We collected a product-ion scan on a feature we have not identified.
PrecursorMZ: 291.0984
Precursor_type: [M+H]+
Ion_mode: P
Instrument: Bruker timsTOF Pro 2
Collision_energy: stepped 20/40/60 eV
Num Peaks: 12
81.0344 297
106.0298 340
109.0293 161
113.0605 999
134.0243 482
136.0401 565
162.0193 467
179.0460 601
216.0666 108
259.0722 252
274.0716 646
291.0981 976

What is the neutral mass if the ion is [M+H]+? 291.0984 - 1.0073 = 290.0911 Da.
10 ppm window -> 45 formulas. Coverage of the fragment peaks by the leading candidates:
C14H14N2O5 +2.9 ppm, 100%
C12H16F2N2O2S +3.7 ppm, 100%
C9H15ClN6O3 +5.9 ppm, 68%
C8H15N6O4P +6.5 ppm, 90%
Candidate C14H14N2O5 preferred (+2.9 ppm, RDBE 9); candidates such as C12H16F2N2O2S achieve the same coverage only with more heteroatom kinds.
Diagnostic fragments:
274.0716 C14H12NO5+, loss of ammonia (H3N)
179.0460 C8H7N2O3+, loss of C6H8O2
136.0401 C7H6NO2+, loss of C7H9NO3
134.0243 C7H4NO2+, loss of C7H11NO3
113.0605 C6H9O2+, loss of C8H6N2O3
ID: COC(=O)C1(COc2ccc3oc(C(N)=O)nc3c2)CC1  FORMULA: C14H14N2O5
